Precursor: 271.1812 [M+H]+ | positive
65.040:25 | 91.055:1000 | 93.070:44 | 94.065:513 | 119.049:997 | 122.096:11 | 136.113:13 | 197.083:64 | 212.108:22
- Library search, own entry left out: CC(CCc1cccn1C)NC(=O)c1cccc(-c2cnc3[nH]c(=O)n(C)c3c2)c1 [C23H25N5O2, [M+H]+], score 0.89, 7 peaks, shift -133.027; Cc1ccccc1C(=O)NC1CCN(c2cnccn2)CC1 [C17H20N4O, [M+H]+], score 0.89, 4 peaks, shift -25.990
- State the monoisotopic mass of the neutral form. 270.1732
- Candidate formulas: C9H24ClFN6 (+1.6 ppm), C17H22N2O (+2.6 ppm), C7H23FN8S (-4.1 ppm), C16H27ClO (-4.1 ppm), C11H24F2N2O3 (-5.8 ppm); 11 CHNOPSFCl formulas within 10 ppm
- Which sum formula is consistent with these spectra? C17H22N2O
- Calculated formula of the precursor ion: C17H23N2O+
- Identify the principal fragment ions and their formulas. 119.049 C8H7O+; 94.065 C6H8N+; 93.070 C7H9+; 91.055 C7H7+
- RDBE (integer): 8
- Which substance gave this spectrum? 3-methyl-N-[4-(1-methyl-1H-pyrrol-2-yl)butan-2-yl]benzamide
- Compound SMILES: Cc1cccc(C(=O)NC(C)CCc2cccn2C)c1
- Instrument: Bruker timsTOF Pro 2
- Which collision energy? 40 eV
- CCS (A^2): 165.9
